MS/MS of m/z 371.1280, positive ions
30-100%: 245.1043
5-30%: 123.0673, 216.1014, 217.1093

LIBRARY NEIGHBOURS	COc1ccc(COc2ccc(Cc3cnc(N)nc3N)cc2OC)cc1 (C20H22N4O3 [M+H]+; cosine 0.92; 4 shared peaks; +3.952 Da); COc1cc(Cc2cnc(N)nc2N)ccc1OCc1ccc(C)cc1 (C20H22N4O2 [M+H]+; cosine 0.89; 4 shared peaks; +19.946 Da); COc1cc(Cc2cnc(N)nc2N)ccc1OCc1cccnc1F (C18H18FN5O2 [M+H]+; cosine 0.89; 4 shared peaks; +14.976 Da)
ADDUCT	[M+H]+
NEUTRAL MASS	370.1197
FORMULA	C19H19ClN4O2
FRAGMENTS	217.1093 C11H13N4O+, 123.0673 C5H7N4+
SMILES	c1nc(N)nc(N)c1Cc1ccc(OCc2ccc(Cl)cc2)c(OC)c1
NAME	5-({4-[(4-chlorophenyl)methoxy]-3-methoxyphenyl}methyl)pyrimidine-2,4-diamine
INSTRUMENT	Bruker timsTOF Pro 2
COLLISION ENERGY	40 eV
CCS	180.3
